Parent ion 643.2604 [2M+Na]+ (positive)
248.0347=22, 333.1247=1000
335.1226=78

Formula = C15H22N2O3S
Smiles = O=C(NCCS(=O)(=O)Cc1ccccc1)NC1CCCC1
Instrument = Bruker timsTOF Pro 2
Collision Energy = 40 eV
Ccs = 251.6
